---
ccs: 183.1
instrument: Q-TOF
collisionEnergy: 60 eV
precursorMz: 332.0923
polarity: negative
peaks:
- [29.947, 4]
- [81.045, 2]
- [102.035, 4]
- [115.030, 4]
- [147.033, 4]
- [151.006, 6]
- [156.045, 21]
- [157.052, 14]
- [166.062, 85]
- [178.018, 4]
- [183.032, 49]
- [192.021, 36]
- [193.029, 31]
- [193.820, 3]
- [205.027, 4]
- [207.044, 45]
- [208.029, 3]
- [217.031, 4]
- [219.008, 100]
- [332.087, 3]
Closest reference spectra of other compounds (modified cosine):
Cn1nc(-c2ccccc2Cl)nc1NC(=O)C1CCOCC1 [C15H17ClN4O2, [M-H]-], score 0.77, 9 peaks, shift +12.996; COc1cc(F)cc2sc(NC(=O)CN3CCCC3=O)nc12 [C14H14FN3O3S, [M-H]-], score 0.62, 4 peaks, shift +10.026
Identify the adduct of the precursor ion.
[M-H]-
Neutral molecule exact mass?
333.0993
Proposed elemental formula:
C15H16ClN5O2
Write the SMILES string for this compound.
c1(-c2ccccc2Cl)nc(NC(=O)C2CCC(=O)N2C)n(C)n1
